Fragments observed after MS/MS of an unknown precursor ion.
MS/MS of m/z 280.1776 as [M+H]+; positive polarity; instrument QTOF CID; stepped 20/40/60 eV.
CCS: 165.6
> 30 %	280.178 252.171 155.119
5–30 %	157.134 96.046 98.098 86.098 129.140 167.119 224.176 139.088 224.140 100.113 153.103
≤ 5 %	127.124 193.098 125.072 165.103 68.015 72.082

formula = C13H21N5O2
smiles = CCCN1CCCN(C(=O)c2cnnn2CC)CC1=O
